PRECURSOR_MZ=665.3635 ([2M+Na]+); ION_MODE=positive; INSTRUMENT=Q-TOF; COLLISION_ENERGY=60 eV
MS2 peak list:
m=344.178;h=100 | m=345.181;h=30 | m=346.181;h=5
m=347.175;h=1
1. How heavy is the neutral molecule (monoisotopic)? 321.1875
2. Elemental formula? C17H27N3OS
